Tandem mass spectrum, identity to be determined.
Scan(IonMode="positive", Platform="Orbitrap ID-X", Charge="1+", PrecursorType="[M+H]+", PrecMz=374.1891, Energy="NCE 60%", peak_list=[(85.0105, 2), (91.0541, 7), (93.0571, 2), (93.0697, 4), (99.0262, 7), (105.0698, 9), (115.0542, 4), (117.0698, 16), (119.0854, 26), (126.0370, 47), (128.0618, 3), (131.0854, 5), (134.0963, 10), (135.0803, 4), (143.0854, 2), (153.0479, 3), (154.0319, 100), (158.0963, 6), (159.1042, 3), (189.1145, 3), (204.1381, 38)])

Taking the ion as [M+H]+, the neutral mass is 374.1891 - 1.0073 = 373.1818 Da.
Candidate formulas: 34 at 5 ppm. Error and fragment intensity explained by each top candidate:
C20H27N3O2S -1.5 ppm, 100%
C13H24FN9OS +2.6 ppm, 100%
C17H28FN3O3S -4.6 ppm, 100%
Tied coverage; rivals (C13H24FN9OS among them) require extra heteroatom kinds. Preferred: C20H27N3O2S, -1.5 ppm, RDBE 9.
The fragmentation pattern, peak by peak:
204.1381 C13H18NO+, loss of C7H10N2OS
158.0963 C11H12N+, loss of C9H16N2O2S
154.0319 C7H8NOS+, loss of C13H20N2O
134.0963 C9H12N+, loss of C11H16N2O2S
126.0370 C6H8NS+, loss of C14H20N2O2
119.0854 C9H11+, loss of C11H17N3O2S
117.0698 C9H9+, loss of C11H19N3O2S
105.0698 C8H9+, loss of C12H19N3O2S
91.0541 C7H7+, loss of C13H21N3O2S; benzyl/tropylium
For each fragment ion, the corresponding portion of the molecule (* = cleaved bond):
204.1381 *C(CN1CCOCC1)c1ccc(C)cc1
154.0319 *C(=O)Cc1nc(CC)cs1
134.0963 *CC(N*)c1ccc(C)cc1
126.0370 *Cc1nc(CC)cs1
Formula C20H27N3O2S - structure c1(CC)csc(CC(=O)NC(CN2CCOCC2)c2ccc(C)cc2)n1.
